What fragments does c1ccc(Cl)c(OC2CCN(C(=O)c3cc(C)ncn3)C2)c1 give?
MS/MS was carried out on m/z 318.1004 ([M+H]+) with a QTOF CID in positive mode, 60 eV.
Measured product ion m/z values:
| m/z | rel. int. |
|---|---|
| 93.045 | 100 |
| 66.035 | 43 |
| 95.061 | 11 |
| 125.017 | 7 |
| 96.045 | 5 |
| 68.050 | 4 |
| 121.041 | 4 |
| 122.072 | 4 |
